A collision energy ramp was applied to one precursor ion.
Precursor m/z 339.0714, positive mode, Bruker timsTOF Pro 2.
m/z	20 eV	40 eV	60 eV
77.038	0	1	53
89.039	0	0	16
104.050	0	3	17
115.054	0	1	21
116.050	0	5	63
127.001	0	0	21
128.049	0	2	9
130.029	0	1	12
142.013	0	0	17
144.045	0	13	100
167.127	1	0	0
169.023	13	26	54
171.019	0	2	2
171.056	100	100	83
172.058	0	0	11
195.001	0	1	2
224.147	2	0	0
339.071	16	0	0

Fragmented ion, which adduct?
[M+H]+
Q: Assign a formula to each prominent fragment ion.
171.056 C10H7N2O+; 169.023 C7H6FN2S+; 77.038 C6H5+
Q: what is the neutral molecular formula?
C17H11FN4OS
SMILES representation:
O=C(Nc1nc2ccc(F)cc2s1)c1c[nH]nc1-c1ccccc1
